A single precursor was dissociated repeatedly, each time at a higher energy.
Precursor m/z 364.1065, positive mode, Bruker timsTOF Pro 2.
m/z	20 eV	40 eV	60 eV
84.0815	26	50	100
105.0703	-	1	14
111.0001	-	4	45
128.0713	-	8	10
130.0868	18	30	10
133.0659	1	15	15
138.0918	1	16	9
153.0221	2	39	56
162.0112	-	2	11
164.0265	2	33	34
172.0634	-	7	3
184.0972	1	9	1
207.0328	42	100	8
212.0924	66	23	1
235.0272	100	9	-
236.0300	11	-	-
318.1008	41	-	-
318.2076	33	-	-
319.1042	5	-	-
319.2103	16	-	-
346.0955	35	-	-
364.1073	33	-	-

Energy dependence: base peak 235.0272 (C11H8ClN2O2+) at low CE -> 84.0815 (C5H10N+) at high CE.
1. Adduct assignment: [M+H]+
2. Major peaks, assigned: 346.0955 C17H17ClN3O3+; 318.1008 C16H17ClN3O2+; 235.0272 C11H8ClN2O2+; 207.0328 C10H8ClN2O+; 153.0221 C7H6ClN2+; 138.0918 C8H12NO+; 130.0868 C6H12NO2+; 111.0001 C6H4Cl+
3. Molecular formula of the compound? C17H18ClN3O4
4. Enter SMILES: O=C(O)C1CCCCN1C(=O)CCc1nc(-c2ccc(Cl)cc2)no1
